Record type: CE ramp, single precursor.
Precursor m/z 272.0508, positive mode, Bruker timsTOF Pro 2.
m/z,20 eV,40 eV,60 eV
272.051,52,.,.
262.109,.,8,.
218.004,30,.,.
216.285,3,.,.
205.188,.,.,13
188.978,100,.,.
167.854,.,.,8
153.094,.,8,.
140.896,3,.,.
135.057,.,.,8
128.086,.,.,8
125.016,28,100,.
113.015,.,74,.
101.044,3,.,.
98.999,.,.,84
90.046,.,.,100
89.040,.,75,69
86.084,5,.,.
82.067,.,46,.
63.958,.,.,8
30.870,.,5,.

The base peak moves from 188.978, C7H6ClO2S+, at the lowest energy to 90.046, C7H6+, at the highest.
What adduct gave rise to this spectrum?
[M+H-NH3]+
Which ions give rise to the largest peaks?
218.004 C8H9ClNO2S+, 188.978 C7H6ClO2S+, 125.016 C7H6Cl+, 113.015 C6H6Cl+, 90.046 C7H6+, 89.040 C7H5+, 82.067 C5H8N+
Based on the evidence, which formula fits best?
C12H17ClN2O2S
Which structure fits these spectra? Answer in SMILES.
Cc1cc(Cl)ccc1S(=O)(=O)N1CCCC(N)C1
